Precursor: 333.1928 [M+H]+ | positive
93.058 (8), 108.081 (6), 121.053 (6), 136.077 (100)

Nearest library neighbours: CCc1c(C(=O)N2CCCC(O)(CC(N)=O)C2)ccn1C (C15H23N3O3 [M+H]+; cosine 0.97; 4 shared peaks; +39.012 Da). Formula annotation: C17H24N4O3. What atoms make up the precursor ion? C17H25N4O3+. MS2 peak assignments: 136.077 C8H10NO+, 108.081 C7H10N+, 93.058 C6H7N+. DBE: 8. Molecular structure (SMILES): Cn1ccc(C(=O)NCC2CC(c3nc(C)no3)CC2O)c1CC. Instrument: Bruker timsTOF Pro 2. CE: stepped 20/40/60 eV. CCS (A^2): 187.5.
